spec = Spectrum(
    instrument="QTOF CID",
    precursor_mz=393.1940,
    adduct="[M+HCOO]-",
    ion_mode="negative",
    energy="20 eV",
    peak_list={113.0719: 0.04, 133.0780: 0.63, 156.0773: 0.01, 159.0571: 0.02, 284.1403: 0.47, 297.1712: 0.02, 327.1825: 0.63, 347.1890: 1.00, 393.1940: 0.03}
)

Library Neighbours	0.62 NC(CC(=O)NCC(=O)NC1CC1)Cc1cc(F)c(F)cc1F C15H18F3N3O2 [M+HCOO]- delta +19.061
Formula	C18H25FN4O2
Precursor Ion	C19H26FN4O4-
Rdbe	8
Smiles	Cc1ccc2c(CCNC(=O)NC(C)C(=O)NCCF)cn(C)c2c1
